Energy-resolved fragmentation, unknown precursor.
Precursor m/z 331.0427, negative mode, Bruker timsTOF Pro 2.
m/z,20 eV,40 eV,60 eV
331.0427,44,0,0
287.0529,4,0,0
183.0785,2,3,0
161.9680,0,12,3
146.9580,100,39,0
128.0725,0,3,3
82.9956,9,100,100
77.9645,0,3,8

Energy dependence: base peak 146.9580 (C4H3O2S2-) at low CE -> 82.9956 (C4H3S-) at high CE.
Name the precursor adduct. [M-H]-. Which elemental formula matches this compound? C12H16N2O5S2. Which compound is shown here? 1-[2-(thiophene-2-sulfonamido)acetyl]piperidine-4-carboxylic acid. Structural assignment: C1(C(=O)O)CCN(C(=O)CNS(=O)(=O)c2cccs2)CC1.
